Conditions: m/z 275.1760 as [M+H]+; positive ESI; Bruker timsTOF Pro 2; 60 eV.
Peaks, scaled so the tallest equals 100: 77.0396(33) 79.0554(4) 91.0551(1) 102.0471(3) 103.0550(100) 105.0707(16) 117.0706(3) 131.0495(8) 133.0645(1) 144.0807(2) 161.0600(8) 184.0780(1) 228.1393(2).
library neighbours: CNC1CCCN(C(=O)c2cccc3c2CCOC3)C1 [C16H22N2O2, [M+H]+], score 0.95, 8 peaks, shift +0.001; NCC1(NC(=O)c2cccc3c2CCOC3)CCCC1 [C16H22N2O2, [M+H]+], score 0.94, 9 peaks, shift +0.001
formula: C16H22N2O2
smiles: NCC1CCCCN1C(=O)c1cccc2c1CCOC2
